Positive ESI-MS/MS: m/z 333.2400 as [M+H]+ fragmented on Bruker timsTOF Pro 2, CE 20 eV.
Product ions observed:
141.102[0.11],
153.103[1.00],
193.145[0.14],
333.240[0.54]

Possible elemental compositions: C17H28N6O (+0.8 ppm), C19H34F2S (-6.6 ppm), C21H32O3 (-7.3 ppm), C14H32N6OS (-9.4 ppm); 14 CHNOPSFCl formulas within 10 ppm. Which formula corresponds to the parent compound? C17H28N6O. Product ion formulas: 193.145 C10H17N4+; 153.103 C8H13N2O+; 141.102 C7H13N2O+. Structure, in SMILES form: Cc1nn(CCO)c(C)c1CNC1CCc2nc(C(C)C)nn2C1.
